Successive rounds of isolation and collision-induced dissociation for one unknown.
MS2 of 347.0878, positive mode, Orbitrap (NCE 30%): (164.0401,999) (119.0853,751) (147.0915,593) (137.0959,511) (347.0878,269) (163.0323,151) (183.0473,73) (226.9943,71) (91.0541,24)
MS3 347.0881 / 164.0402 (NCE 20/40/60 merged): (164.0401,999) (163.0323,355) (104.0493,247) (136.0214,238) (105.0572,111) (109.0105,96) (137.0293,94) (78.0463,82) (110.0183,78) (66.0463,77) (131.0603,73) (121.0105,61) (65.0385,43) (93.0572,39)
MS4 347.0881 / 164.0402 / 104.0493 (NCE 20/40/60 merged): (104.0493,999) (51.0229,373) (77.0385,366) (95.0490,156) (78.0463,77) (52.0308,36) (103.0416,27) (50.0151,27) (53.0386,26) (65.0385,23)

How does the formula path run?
C17H19N2O2S2+, minus C9H11O2S gives C8H8N2S+
1. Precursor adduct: [M+H]+
2. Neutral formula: C17H18N2O2S2
3. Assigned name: 2,4,6-trimethyl-N-(4-methyl-1,3-benzothiazol-2-yl)benzenesulfonamide
4. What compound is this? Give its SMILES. Cc1cc(C)c(S(=O)(=O)Nc2nc3c(C)cccc3s2)c(C)c1
